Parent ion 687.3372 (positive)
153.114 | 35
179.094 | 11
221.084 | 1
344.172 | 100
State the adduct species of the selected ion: [2M+H]+. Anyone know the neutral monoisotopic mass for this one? 343.1644. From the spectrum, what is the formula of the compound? C17H21N5O3. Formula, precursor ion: C34H43N10O6+. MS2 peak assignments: 344.172 C17H22N5O3+, 179.094 C8H11N4O+, 153.114 C7H13N4+. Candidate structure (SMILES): O=C(NCc1nnc2n1CCCC2)NCC1COc2ccccc2O1. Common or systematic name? 1-[(2,3-dihydro-1,4-benzodioxin-2-yl)methyl]-3-({5H,6H,7H,8H-[1,2,4]triazolo[4,3-a]pyridin-3-yl}methyl)urea. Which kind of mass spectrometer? Bruker timsTOF Pro 2. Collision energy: 40 eV. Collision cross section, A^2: 246.8.
